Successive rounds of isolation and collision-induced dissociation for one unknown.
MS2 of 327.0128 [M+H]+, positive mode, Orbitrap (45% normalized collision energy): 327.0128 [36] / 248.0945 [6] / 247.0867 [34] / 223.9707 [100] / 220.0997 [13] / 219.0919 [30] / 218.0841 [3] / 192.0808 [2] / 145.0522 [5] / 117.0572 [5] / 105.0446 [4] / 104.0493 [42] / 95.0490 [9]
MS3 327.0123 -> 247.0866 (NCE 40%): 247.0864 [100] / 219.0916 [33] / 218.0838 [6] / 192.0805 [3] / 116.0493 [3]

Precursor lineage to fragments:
C16H12BrN2O+ -(BrH)-> C16H11N2O+
FORMULA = C16H11BrN2O
SMILES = c1cccc(-n2cc(-c3ccccn3)cc(Br)c2=O)c1
